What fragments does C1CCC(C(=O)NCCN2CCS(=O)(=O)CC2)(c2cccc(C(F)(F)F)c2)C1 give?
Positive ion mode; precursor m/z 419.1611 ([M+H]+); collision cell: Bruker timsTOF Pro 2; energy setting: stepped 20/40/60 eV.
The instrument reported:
mz,intensity,formula
72.0452,4,C3H6NO+
159.0422,67,C8H6F3+
162.0589,7,C6H12NO2S+
173.0765,2,C12H10F+
185.0578,2,C10H8F3+
193.0827,2,C12H11F2+
213.0892,29,C12H12F3+
264.1201,7,
284.1270,100,
419.1623,78,C19H26F3N2O3S+
CCS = 196.0
